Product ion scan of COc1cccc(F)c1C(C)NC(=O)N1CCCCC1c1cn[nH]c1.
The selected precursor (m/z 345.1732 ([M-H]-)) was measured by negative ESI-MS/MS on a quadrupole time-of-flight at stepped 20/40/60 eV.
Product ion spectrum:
|m/z|RelativeIntensity [%]|
|-----|-----|
|95.030|6|
|106.054|12|
|111.026|34|
|150.104|18|
|154.067|100|
|176.082|26|
|345.175|55|
